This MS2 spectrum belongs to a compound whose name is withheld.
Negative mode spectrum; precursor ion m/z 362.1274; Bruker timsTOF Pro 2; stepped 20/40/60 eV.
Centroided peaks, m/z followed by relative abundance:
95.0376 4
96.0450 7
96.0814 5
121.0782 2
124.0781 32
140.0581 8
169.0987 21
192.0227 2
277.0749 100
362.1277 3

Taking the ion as [M-H]-, the neutral mass is 362.1274 + 1.0073 = 363.1347 Da.
Entry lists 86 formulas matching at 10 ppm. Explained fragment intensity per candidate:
C17H22N3O4P -0.3 ppm, 100%
C18H22ClN3O3 -0.8 ppm, 100%
C16H18FN5O4 +1.1 ppm, 100%
C19H17N5O3 +4.2 ppm, 100%
C11H18F5N5O3 +4.7 ppm, 100%
Fragment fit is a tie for C18H22ClN3O3 and C19H17N5O3. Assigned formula C18H22ClN3O3 (-0.8 ppm, RDBE 9).
Major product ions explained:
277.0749 C14H14ClN2O2-, loss of C4H7NO
169.0987 C8H13N2O2-, loss of C10H8ClNO
124.0781 C7H10NO-, loss of C11H11ClN2O2
96.0450 C5H6NO-, loss of C13H15ClN2O2
Observed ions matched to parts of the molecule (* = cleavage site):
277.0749 *CN(CC)C(=O)c1c(-c2ccccc2Cl)noc1C
169.0987 *C(=O)N(CC)CC(=O)NC(C)C
It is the C18H22ClN3O3 compound drawn as o1nc(-c2ccccc2Cl)c(C(=O)N(CC)CC(=O)NC(C)C)c1C.
